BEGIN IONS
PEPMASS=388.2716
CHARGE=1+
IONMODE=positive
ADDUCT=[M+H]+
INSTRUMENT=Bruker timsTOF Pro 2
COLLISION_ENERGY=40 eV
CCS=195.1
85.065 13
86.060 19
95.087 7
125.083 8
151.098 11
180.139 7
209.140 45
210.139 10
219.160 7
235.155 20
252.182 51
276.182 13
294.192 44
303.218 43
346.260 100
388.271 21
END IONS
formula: C21H33N5O2
groups: amide, piperazine
smiles: CC(=O)N1CCN(c2nnc(C3CC3)n2CC2CCCO2)CC12CCCCC2
